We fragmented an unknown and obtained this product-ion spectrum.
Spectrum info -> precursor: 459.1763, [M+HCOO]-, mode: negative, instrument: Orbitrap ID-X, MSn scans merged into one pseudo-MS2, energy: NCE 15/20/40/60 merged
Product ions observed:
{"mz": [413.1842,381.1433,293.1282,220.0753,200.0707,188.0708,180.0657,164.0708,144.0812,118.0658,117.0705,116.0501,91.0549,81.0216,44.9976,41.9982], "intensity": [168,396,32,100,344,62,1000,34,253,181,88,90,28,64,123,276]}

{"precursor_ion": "C23H27N2O8-", "fragments": "381.1433 C21H21N2O5-, 200.0707 C12H10NO2-, 180.0657 C9H10NO3-, 144.0812 C10H10N-, 118.0658 C8H8N-, 116.0501 C8H6N-, 44.9976 CHO2-, 41.9982 CNO-", "formula": "C22H26N2O6", "smiles": "COC(=O)C(Cc1ccccc1)NC(=O)CCNC(=O)c1ccc(OC)c(OC)c1"}
